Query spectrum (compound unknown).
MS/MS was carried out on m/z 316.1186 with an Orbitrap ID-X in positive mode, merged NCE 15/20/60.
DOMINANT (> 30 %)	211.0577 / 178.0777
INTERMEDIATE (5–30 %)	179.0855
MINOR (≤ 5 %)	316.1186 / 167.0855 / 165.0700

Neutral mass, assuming [M+H]+: 316.1186 - 1.0073 = 315.1113 Da.
The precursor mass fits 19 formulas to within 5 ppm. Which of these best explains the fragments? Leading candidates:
C10H17N7O3S -0.1 ppm, 100%
C8H19F2N7S2 +0.6 ppm, 100%
C18H21NS2 -0.7 ppm, 100%
C12H20F3NO3S -0.9 ppm, 53%
Rather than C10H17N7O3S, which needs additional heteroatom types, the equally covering C18H21NS2 is selected (-0.7 ppm, RDBE 9).
Breaking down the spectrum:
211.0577 C14H11S+, loss of C4H11NS
179.0855 C14H11+, loss of C4H11NS2
178.0777 C14H10+, loss of C4H12NS2
These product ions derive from CN(C)CCSC1c2ccccc2CSc2ccccc21, molecular formula C18H21NS2.
